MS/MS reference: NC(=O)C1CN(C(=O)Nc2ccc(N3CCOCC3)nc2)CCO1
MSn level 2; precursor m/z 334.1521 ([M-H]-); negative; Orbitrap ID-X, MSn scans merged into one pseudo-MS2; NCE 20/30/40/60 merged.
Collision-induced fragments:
129.0667:100 74.0246:66 41.9984:65 72.0089:22 178.0984:21 334.1524:17 111.0561:15 95.0251:15 86.0242:7 120.0568:6 155.0460:4 132.0567:4 93.0458:4 68.0505:4 247.1196:3 66.0348:3
